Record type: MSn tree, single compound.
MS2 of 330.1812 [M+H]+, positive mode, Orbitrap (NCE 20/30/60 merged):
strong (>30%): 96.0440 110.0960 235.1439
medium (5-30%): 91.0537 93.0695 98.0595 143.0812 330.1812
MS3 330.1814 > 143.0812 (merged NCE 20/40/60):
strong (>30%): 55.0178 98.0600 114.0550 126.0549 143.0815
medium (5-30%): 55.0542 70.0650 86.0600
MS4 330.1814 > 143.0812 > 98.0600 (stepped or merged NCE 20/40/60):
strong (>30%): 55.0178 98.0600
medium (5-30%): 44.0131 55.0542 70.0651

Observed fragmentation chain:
C18H24N3O3+ -(C12H13NO)-> C6H11N2O2+ -(CH3NO)-> C5H8NO+
Question: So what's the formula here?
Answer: C18H23N3O3
Question: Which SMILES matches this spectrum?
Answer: O=C1CCC(C(=O)N2C3CCC2CC(Oc2ccccn2)C3)CN1
